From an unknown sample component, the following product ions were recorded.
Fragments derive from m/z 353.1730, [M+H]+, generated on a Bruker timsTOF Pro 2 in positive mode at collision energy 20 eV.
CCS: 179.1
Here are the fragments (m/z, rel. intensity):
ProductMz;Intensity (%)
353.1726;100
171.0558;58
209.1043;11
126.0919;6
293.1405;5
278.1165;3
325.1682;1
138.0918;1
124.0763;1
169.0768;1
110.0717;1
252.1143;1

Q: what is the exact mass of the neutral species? 352.1648. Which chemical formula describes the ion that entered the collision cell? C18H21N6O2+. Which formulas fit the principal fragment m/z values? 209.1043 C9H13N4O2+; 171.0558 C10H7N2O+. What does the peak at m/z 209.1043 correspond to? C9H13N4O2+. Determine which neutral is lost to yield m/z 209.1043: C9H8N2. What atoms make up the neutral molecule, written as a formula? C18H20N6O2. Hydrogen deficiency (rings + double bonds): 12. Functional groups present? amide, methoxy, benzene ring, pyrrolidine, pyrazole. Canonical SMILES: COC1CN(C(=O)c2ccnn2-c2ccccc2)CC1c1cn(C)nn1.
